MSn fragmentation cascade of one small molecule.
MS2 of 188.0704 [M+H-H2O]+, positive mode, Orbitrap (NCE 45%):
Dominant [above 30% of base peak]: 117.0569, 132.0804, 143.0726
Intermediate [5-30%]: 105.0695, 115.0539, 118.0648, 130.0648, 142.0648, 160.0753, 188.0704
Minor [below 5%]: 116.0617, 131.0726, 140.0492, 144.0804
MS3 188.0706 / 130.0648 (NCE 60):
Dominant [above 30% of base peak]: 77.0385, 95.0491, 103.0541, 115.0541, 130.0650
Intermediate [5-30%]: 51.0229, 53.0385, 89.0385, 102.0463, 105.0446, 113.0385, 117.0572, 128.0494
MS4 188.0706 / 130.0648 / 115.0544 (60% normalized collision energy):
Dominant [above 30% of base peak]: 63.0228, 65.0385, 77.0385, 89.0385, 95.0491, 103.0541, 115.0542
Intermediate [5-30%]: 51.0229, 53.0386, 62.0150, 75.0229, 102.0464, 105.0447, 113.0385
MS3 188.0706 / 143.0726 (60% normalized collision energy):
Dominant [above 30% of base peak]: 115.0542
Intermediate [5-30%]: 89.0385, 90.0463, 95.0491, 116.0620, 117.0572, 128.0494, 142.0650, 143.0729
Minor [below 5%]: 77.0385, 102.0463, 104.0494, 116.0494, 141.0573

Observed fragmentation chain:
C11H10NO2+, minus C2H2O2 gives C9H8N+, minus HN gives C9H7+
C11H10NO2+, minus CHO2 gives C10H9N+
{"formula": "C11H11NO3", "smiles": "C(C(=O)O)n1cc(CO)c2ccccc21"}
